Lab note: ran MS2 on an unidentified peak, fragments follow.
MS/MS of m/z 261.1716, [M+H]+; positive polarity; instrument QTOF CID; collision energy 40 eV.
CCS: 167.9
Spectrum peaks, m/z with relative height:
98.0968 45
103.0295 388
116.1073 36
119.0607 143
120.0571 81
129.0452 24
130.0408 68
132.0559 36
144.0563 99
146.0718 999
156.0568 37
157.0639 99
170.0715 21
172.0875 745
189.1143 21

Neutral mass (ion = [M+H]+): 261.1716 - 1.0073 = 260.1643 Da.
Against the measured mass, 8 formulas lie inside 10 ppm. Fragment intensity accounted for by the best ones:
C14H20N4O +2.4 ppm, 98%
C12H25N2O2P -4.0 ppm, 77%
C13H25ClN2O -4.7 ppm, 75%
C9H20F4N4 +7.4 ppm, 32%
C7H17FN10 +8.3 ppm, 75%
The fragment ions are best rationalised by C14H20N4O (delta +2.4 ppm, RDBE 7).
Product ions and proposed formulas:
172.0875 C10H10N3+, loss of C4H11NO
146.0718 C8H8N3+, loss of C6H13NO
144.0563 C8H6N3+, loss of C6H15NO
119.0607 C7H7N2+, loss of C7H14N2O
103.0295 C6H3N2+, loss of C8H18N2O
Fragment-to-structure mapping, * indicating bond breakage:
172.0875 *CCN(CC*)c1ccc(C#N)cn1
103.0295 *c1ccc(C#N)cn1
The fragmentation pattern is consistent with CCC(CO)N1CCN(c2ccc(C#N)cn2)CC1, formula C14H20N4O.
